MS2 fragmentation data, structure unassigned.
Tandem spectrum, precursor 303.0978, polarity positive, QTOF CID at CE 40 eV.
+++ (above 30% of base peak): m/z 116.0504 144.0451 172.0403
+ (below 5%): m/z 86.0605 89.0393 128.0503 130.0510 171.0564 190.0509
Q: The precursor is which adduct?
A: [M+H]+
Q: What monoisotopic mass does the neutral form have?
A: 302.0903
Q: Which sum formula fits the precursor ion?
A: C15H15N2O5+
Q: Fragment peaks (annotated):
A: 172.0403 C10H6NO2+, 144.0451 C9H6NO+, 116.0504 C8H6N+
Q: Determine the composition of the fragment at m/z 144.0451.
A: C9H6NO+
Q: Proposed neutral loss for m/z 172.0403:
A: C5H9NO3
Q: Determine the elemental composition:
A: C15H14N2O5
Q: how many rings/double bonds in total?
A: 10
Q: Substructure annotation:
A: carboxylic acid, amide, phenol, benzene ring, pyridine, morpholine
Q: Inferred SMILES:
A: O=C(O)C1CN(C(=O)c2cc(O)nc3ccccc23)CCO1
